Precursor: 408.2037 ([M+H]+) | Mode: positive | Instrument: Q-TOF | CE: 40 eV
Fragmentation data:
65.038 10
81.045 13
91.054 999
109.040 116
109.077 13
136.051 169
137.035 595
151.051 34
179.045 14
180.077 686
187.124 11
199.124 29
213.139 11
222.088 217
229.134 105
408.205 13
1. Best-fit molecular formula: C22H25N5O3
2. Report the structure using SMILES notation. COc1ccc(C(=O)N2CCOCC2c2c(C)nn(Cc3ccccc3)c2C)nn1
